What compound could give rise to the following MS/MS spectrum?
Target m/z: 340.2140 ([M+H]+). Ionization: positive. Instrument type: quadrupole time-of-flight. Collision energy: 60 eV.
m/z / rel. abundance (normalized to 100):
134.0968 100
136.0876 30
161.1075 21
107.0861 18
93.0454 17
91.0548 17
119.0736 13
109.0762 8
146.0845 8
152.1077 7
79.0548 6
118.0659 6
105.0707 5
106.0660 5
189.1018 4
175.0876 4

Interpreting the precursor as [M+H]+ gives M = 340.2140 - 1.0073, i.e. 339.2067 Da.
10 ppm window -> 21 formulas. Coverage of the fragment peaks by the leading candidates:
C16H26FN5O2 -1.0 ppm, 100%
C19H25N5O +2.4 ppm, 100%
C17H30N3O2P -2.5 ppm, 100%
Rather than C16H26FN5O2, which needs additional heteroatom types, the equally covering C19H25N5O is selected (+2.4 ppm, RDBE 10).
Fragment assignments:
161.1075 C10H13N2+, loss of C9H13N3O
146.0845 C9H10N2+, loss of C10H16N3O
136.0876 C7H10N3+, loss of C12H16N2O
134.0968 C9H12N+, loss of C10H14N4O
119.0736 C8H9N+, loss of C11H17N4O
118.0659 C8H8N+, loss of C11H18N4O
93.0454 C5H5N2+, loss of C14H21N3O
Pretty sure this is Cc1nccnc1N1CCN(C(=O)c2ccc(C(C)(C)C)cn2)CC1 - formula checks out as C19H25N5O.
